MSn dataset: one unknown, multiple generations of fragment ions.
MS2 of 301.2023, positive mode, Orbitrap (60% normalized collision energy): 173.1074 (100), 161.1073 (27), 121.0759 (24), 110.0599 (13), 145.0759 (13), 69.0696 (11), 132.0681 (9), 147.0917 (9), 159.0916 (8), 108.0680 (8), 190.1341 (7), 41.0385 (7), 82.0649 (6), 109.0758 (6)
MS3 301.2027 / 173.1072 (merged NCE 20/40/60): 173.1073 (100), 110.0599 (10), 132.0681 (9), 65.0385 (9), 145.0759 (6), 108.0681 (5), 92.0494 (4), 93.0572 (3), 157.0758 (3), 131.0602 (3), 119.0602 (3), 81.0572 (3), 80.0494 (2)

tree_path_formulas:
C17H25N4O+, minus C6H12N2O gives C11H13N2+
1. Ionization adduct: [M+H]+
2. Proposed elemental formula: C17H24N4O
3. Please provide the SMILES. CC(NC(=O)N1Cc2cccnc2N2CCCC2C1)C1CC1
